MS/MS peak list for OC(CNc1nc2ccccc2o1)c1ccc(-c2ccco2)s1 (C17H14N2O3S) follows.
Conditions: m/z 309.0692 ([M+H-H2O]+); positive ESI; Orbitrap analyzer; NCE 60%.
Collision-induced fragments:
147.0263 [999] C9H7S+
176.0292 [604] C10H8OS+
216.0354 [464]
115.0542 [288]
175.0212 [234] C10H7OS+
103.0541 [159]
110.9898 [122] C5H3OS+
187.0325 [112]
252.0477 [102]
280.0429 [96]
189.0244 [90] C10H7NOS+
130.0651 [90]
247.0869 [87]
131.0491 [85]
65.0385 [82]
217.0195 [71]
150.0135 [70] C8H6OS+
188.0402 [66]
163.0212 [63] C9H7OS+
